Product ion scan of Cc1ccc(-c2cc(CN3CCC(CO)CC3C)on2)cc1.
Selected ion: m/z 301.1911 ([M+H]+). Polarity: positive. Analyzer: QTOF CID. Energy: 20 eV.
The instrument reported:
m/z = 140.1076 ab = 35 annotation = C8H14NO+; m/z = 142.1233 ab = 849 annotation = C8H16NO+; m/z = 168.1028 ab = 81; m/z = 172.0766 ab = 112 annotation = C11H10NO+; m/z = 301.1918 ab = 999 annotation = C18H25N2O2+
CCS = 179.0
